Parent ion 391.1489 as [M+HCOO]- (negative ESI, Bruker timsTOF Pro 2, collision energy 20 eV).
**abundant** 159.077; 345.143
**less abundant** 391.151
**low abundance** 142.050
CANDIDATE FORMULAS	C16H21F3N2O3 (+0.8 ppm), C12H23N6O4P (-3.3 ppm), C9H24FN6O5P (-6.6 ppm), C22H19FN2O (+7.4 ppm), C14H20F6N2O (+7.8 ppm); 66 CHNOPSFCl formulas within 10 ppm
FORMULA	C16H21F3N2O3
PRECURSOR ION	C17H22F3N2O5-
GROUPS	alcohol, urea, benzene ring, trifluoromethyl
SMILES	CC(Cc1ccccc1C(F)(F)F)NC(=O)NCC1(O)CCOC1
